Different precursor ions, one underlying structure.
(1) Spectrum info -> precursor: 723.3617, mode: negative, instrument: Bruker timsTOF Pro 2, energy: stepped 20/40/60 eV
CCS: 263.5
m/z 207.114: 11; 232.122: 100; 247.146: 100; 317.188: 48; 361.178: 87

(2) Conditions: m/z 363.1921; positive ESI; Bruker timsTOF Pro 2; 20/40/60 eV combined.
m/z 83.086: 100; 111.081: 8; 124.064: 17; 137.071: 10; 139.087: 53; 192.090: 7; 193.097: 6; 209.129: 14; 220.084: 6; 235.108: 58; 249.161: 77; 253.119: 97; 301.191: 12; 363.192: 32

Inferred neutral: 362.1845 from 723.3617 as [2M-H]-; 362.1848 from 363.1921 as [M+H]+
1. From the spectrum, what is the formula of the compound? C19H26N2O5
2. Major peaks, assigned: from the [M+H]+ precursor, 253.119 C12H17N2O4+, 249.161 C14H21N2O2+, 235.108 C12H15N2O3+, 139.087 C7H11N2O+, 83.086 C6H11+
3. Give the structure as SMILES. COc1ccc(NC(=O)C(C)(C)C(=O)O)cc1NC(=O)C1CCCCC1
